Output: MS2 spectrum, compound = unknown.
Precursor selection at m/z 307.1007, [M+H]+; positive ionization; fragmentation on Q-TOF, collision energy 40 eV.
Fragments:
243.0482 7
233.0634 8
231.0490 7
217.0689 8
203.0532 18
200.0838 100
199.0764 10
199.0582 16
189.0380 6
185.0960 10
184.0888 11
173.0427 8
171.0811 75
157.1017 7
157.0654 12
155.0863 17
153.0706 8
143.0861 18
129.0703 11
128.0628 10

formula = C16H18O4S
smiles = c12cc3oc(=O)cc(CSCC(O)CO)c3cc1CCC2
